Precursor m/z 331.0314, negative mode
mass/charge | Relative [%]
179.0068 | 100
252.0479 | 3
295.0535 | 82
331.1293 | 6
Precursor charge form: [M+Cl]-
Formula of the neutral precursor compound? C10H11F3N2O5
Neutral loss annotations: ClH (hydrogen chloride) to 295.0535
Which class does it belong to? Pyrimidine nucleosides / Pyrimidine 2-deoxyribonucleosides
Structure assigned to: Trifluridine
Structure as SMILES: O=c1[nH]c(=O)n(C2CC(O)C(CO)O2)cc1C(F)(F)F
Instrument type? Orbitrap ID-X
CE: 20% (normalized)
